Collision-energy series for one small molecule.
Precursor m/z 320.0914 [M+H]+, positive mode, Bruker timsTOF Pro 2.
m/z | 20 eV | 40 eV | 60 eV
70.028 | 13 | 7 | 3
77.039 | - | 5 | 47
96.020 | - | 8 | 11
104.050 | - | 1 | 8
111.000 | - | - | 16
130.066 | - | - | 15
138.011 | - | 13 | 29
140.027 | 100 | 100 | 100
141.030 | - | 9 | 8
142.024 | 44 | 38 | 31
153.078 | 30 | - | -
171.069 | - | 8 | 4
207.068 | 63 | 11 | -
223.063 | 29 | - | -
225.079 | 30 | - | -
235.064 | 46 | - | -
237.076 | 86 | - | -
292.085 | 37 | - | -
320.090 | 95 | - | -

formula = C14H14ClN5O2
smiles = CN(C(=O)c1c[nH]nn1)C1CCN(c2ccccc2Cl)C1=O
